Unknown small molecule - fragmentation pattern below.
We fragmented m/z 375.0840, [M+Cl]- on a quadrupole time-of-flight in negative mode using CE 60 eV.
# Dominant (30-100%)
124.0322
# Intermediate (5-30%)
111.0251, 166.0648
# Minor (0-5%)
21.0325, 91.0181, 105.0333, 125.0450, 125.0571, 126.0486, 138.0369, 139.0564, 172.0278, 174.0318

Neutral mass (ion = [M+Cl]-): 375.0840 - 34.9694 = 340.1146 Da.
Accurate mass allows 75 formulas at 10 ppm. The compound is C15H15F3N4O2 (-0.3 ppm, 9 rings plus double bonds).
Candidate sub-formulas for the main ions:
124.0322 C5H3FN3-, loss of C10H12ClF2NO2
111.0251 C6H4FO-, loss of C9H11ClF2N4O
For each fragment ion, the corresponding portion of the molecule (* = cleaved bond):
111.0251 *Oc1cccc(F)c1*
Match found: C15H15F3N4O2 / Cn1ncc(NC(=O)N2CCOc3cccc(F)c3C2)c1C(F)F
